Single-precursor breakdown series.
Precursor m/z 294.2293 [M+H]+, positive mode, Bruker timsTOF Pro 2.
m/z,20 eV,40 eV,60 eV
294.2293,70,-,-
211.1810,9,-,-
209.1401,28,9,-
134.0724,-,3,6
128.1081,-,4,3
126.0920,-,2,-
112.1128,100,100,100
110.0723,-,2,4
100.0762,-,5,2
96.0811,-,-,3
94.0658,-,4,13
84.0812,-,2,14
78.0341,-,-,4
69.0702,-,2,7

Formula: C15H27N5O
Smiles: COC1CC(c2nc(C)n[nH]2)N(CCN2CCCCC2)C1
